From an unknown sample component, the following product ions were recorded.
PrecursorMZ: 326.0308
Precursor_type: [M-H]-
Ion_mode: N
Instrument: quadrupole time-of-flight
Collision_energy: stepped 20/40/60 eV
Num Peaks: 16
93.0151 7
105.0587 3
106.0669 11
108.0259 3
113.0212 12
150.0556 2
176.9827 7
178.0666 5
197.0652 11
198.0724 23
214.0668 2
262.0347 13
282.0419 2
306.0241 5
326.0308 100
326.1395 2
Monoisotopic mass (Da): 327.0377. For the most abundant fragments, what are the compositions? 306.0241 C14H9FNO4S-, 262.0347 C13H9FNO2S-, 176.9827 C6H3F2O2S-, 113.0212 C6H3F2-, 93.0151 C6H2F-. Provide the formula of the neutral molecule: C14H11F2NO4S. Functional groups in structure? carboxylic acid, aniline nitrogen, sulfonamide, benzene ring, aryl fluoride. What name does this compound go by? 5-(2,4-difluorobenzenesulfonamido)-2-methylbenzoic acid. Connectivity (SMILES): Cc1ccc(NS(=O)(=O)c2ccc(F)cc2F)cc1C(=O)O.
